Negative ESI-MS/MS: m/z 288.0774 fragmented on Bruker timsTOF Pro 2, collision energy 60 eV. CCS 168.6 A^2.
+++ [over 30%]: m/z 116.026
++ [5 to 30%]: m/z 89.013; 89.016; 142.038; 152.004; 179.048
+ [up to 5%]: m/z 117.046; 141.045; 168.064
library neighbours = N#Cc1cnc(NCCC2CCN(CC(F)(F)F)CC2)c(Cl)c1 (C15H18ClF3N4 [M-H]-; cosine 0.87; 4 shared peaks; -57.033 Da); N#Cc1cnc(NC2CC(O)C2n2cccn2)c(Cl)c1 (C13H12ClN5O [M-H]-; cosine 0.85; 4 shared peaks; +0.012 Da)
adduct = [M-H]-
neutral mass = 289.0843
candidate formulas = C12H12ClN7 (+1.4 ppm), C11H17Cl2N5 (-4.9 ppm), C8H18F2N3O2PS (+7.4 ppm), C13H7N9 (+7.7 ppm), C11H13F2N3O4 (-9.5 ppm); 42 CHNOPSFCl formulas within 10 ppm
formula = C12H12ClN7
precursor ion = C12H11ClN7-
fragments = 152.004 C6H3ClN3-, 116.026 C6H2N3-, 89.013 C5HN2-
smiles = N#Cc1cnc(N2CCCC(c3nnn[nH]3)C2)c(Cl)c1
